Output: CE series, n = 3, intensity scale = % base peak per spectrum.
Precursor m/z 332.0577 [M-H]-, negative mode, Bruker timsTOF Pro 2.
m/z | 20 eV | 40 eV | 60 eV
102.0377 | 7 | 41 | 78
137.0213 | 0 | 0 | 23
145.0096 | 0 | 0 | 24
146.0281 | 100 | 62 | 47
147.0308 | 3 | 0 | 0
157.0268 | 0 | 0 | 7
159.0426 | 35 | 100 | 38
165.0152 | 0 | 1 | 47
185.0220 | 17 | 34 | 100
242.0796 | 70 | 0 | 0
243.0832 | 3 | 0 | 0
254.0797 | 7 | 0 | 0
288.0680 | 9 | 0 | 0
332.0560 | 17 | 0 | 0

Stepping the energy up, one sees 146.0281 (C5H8NO2S-) lose its lead to 185.0220 (C9H4F3O-).
1. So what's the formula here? C14H14F3NO3S
2. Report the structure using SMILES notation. O=C(Cc1ccc(C(F)(F)F)cc1)NC1(C(=O)O)CCSC1
